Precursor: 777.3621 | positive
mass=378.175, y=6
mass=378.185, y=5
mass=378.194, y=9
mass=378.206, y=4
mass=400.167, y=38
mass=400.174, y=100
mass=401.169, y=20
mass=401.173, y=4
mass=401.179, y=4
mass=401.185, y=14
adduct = [2M+Na]+
neutral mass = 377.1852
formula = C21H23N5O2
precursor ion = C42H46N10NaO4+
fragments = 400.174 C21H23N5NaO2+
instrument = Bruker timsTOF Pro 2
collision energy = 40 eV
ccs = 264.1
